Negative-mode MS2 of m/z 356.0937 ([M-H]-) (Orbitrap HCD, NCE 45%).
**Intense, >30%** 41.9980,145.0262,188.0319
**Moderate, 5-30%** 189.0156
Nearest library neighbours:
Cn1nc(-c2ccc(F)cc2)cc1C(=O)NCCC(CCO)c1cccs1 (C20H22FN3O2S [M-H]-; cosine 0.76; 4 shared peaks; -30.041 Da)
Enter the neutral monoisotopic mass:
357.1010
Provide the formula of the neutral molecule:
C17H18F3NO2S
List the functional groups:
amide; alcohol; benzene ring; thiophene; trifluoromethyl
Assigned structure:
O=C(NCCC(CCO)c1ccsc1)c1cccc(C(F)(F)F)c1
